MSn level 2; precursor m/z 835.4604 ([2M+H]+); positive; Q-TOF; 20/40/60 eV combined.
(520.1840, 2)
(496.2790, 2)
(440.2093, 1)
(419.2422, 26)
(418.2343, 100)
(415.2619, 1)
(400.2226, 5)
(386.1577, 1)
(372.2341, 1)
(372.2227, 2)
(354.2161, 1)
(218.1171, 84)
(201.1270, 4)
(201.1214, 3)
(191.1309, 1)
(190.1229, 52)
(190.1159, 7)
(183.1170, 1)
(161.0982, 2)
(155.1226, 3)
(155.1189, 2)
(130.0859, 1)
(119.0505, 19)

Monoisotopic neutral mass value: 417.2264. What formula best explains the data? C22H31N3O5. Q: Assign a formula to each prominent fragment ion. 418.2343 C22H32N3O5+; 218.1171 C13H16NO2+; 190.1229 C12H16NO+. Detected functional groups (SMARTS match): carboxylic acid; amide; lactam; benzene ring. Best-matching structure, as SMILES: Cc1ccc(C(=O)NC(C(=O)NC2CCN(C(C(=O)O)C(C)C)C2=O)C(C)C)cc1.
